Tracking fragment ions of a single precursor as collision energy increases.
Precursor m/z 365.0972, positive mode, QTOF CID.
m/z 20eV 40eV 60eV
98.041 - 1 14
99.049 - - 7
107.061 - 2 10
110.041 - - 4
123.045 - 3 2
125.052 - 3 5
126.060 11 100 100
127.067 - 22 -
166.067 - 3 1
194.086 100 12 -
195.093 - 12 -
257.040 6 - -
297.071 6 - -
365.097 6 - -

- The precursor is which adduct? [M+H]+
- Main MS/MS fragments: 195.093 C10H12FN2O+
- What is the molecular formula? C17H17FN2O4S
- Proposed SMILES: c1(S(=O)(=O)Nc2ccc(F)c(NC(=O)C3CC3)c2)cc(C)ccc1O
- Compound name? N-[2-fluoro-5-(2-hydroxy-5-methylbenzenesulfonamido)phenyl]cyclopropanecarboxamide
